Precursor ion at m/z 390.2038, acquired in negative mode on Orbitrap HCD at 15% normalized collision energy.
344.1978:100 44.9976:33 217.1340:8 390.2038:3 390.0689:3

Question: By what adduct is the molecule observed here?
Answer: [M+HCOO]-
Question: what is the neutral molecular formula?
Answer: C19H27N3O3
Question: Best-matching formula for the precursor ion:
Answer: C20H28N3O5-
Question: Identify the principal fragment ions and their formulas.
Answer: 344.1978 C19H26N3O3-, 217.1340 C13H17N2O-
Question: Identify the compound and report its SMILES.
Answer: CC(C)C(=O)N1CCCc2ccc(NC(=O)NCC3CCCO3)cc21
